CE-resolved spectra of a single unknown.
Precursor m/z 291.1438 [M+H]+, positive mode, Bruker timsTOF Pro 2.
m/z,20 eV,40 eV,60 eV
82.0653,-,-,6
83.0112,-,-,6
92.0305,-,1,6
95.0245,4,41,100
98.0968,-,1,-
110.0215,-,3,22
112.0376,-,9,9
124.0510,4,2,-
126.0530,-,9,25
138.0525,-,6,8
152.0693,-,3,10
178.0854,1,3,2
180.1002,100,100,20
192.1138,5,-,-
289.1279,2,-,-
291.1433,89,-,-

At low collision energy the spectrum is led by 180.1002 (C8H13F3N+); at high energy, 95.0245 (C4H3N2O+) takes over.
1. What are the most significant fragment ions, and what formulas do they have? 180.1002 C8H13F3N+, 126.0530 C4H7F3N+, 110.0215 C3H3F3N+, 95.0245 C4H3N2O+
2. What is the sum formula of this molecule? C12H17F3N4O
3. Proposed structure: O=C(NCC1CCN(CC(F)(F)F)CC1)c1cc[nH]n1
